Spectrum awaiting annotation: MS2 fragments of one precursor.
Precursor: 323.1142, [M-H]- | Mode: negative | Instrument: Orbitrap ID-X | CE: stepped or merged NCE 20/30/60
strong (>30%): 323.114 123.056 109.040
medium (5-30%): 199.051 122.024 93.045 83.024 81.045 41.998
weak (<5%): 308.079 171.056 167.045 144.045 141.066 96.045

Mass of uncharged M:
324.1222
Give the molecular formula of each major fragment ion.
199.051 C11H7N2O2-; 123.056 C6H7N2O-; 109.040 C5H5N2O-; 93.045 C5H5N2-; 41.998 CNO-
Determine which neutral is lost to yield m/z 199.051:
C6H8N2O
Proposed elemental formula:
C17H16N4O3
Sum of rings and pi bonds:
12
Notes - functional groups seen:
amide; pyridine; furan; pyrimidine
Output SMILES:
Cc1cc(=O)n(CC(=O)NCc2ccc(-c3ccoc3)nc2)cn1
